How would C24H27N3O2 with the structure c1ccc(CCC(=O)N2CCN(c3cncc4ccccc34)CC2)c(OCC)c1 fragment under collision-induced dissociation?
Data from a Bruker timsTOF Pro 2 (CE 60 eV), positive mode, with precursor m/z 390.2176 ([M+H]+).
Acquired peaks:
91.055 <789>
107.050 <650>
121.065 <255>
135.081 <382>
157.077 <820>
169.077 <242>
171.092 <1000>
214.135 <330>
CCS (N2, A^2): 186.6
